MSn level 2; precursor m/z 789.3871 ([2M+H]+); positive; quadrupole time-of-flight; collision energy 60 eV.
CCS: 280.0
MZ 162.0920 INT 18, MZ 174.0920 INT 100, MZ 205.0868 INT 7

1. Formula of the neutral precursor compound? C23H26N2O4
2. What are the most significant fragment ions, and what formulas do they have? 205.0868 C12H13O3+; 174.0920 C11H12NO+; 162.0920 C10H12NO+
3. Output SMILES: O(CC1CCCO1)c1ccc(C(=O)NCc2ccc(N3CCCC3=O)cc2)cc1
